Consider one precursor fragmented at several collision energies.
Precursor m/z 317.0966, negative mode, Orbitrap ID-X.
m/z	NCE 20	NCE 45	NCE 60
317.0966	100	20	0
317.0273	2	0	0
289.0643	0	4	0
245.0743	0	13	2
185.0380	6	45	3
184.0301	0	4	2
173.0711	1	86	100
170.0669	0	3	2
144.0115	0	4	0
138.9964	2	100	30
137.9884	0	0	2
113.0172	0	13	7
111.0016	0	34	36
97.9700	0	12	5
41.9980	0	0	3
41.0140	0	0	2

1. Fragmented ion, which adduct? [M-H]-
2. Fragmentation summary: 245.0743 C13H13N2OS-, 185.0380 C7H9N2O2S-, 138.9964 C5H3N2OS-, 113.0172 C4H5N2S-, 111.0016 C4H3N2S-
3. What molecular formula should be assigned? C16H18N2O3S
4. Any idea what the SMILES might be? CCOC(=O)c1sc(NC(=O)CCc2ccccc2)nc1C
5. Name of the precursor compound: ethyl 4-methyl-2-[(3-phenylpropanoyl)amino]-1,3-thiazole-5-carboxylate
